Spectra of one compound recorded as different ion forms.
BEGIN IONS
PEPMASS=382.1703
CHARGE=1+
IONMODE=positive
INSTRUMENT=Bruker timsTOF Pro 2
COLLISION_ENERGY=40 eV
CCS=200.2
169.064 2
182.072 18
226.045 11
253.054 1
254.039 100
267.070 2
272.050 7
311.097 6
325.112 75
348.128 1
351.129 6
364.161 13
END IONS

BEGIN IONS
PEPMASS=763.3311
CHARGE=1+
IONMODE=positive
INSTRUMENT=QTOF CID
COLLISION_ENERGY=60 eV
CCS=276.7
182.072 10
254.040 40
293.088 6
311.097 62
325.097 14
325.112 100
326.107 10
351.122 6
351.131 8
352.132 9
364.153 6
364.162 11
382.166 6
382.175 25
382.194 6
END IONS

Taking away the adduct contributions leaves 381.1630 from 382.1703 as [M+H]+; 381.1619 from 763.3311 as [2M+H]+.
FORMULA	C20H23N5OS
FRAGMENTS	from the [M+H]+ precursor, 364.161 C20H22N5S+; 325.112 C17H17N4OS+; 311.097 C16H15N4OS+; 254.039 C13H8N3OS+; 226.045 C12H8N3S+
SMILES	CC1CN(C(=O)c2csc(-c3cnn(-c4ccccc4)c3)n2)CC(C)N1C
NAME	(2R,6S)-1,2,6-trimethyl-4-[2-(1-phenyl-1H-pyrazol-4-yl)-1,3-thiazole-4-carbonyl]piperazine
